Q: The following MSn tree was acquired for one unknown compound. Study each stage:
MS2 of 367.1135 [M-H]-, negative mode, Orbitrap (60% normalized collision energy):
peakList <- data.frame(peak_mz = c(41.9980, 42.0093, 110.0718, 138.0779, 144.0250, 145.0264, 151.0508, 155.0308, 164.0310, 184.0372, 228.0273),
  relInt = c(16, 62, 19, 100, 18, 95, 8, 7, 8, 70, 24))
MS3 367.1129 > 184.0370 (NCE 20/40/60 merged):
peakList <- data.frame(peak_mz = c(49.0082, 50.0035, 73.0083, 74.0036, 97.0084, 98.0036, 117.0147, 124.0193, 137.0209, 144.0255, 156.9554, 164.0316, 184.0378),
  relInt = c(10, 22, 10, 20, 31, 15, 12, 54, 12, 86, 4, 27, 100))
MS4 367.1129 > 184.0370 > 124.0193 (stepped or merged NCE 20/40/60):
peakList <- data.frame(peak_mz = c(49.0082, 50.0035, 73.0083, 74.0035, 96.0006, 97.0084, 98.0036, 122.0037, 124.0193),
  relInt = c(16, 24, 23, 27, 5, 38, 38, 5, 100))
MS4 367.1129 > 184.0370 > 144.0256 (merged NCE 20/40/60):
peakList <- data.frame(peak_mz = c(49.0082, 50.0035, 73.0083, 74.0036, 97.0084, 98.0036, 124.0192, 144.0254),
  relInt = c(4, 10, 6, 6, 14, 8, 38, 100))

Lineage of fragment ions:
C15H14F3N6O2- -(C6H9N5O2)-> C9H5F3N- -(F3H3)-> C9H2N-
C15H14F3N6O2- -(C6H9N5O2)-> C9H5F3N- -(F2H2)-> C9H3FN-
{"formula": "C15H15F3N6O2", "smiles": "O=C(NCC(=O)N1CCCC1c1nn[nH]n1)c1ccc(C(F)(F)F)cc1"}
